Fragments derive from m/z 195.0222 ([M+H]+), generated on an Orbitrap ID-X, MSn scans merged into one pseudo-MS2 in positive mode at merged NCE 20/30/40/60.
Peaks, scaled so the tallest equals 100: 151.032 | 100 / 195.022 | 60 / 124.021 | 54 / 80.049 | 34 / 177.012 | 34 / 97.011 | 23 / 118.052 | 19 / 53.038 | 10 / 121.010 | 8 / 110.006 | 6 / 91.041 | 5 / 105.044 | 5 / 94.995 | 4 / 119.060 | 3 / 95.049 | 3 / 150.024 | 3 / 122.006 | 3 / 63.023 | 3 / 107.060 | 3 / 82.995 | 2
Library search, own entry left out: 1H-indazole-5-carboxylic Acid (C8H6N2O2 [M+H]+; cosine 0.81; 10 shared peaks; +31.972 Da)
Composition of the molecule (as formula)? C8H6N2O2S
What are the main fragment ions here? 177.012 C8H5N2OS+, 151.032 C7H7N2S+, 94.995 C5H3S+
What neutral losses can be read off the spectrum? H2O (water) to 177.012; CO2 (carbon dioxide) to 151.032
Translate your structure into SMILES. c1cc(C(=O)O)sc1-c1ccn[nH]1
